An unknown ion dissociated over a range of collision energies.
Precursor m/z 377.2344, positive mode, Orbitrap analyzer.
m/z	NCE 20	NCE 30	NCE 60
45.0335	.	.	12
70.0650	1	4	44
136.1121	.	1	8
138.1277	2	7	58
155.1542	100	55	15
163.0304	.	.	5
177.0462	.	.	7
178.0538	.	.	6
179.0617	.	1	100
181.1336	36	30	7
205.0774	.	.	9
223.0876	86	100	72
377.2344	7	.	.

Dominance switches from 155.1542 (C9H19N2+) to 179.0617 (C9H8FN2O+) across the collision energy range.
Q: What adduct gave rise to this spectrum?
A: [M+H]+
Q: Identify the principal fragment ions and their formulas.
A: 223.0876 C11H12FN2O2+; 181.1336 C10H17N2O+; 179.0617 C9H8FN2O+; 155.1542 C9H19N2+; 138.1277 C9H16N+; 70.0650 C4H8N+; 45.0335 C2H5O+
Q: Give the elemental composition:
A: C20H29FN4O2
Q: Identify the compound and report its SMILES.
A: O=C(Nc1cc(F)cc(N2CCOCC2)c1)N1CCC(C2CCCN2)CC1
